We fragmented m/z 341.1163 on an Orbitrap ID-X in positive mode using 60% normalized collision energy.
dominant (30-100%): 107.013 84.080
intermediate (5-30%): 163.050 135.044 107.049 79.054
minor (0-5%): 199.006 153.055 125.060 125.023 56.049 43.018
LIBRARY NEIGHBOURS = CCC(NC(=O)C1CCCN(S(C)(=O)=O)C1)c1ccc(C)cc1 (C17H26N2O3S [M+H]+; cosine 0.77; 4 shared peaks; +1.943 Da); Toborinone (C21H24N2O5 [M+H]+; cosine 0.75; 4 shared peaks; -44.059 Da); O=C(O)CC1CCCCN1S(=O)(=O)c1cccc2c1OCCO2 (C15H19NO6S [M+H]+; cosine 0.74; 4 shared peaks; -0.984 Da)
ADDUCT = [M+H]+
FORMULA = C15H20N2O5S
FRAGMENTS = 107.049 C7H7O+, 107.013 C6H3O2+, 84.080 C5H10N+
RDBE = 7
SMILES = CNC(=O)C1CCCCN1S(=O)(=O)c1cccc2c1OCCO2
